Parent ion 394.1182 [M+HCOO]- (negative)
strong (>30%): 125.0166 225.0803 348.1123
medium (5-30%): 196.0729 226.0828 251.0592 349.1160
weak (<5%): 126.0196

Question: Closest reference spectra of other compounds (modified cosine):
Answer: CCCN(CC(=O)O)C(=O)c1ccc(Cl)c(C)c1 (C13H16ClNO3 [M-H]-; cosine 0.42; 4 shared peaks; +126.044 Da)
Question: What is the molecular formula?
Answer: C17H20ClN3O3
Question: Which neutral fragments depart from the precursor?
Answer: CH2O2 (formic acid from the adduct) to 348.1123
Question: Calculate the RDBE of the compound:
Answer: 9
Question: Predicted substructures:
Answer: amide; urea; benzene ring; furan; aryl chloride
Question: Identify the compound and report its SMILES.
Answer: CC(Cc1cccc(Cl)c1)NC(=O)CNC(=O)NCc1ccco1
Question: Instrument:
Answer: Bruker timsTOF Pro 2
Question: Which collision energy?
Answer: stepped 20/40/60 eV
Question: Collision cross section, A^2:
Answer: 192.0
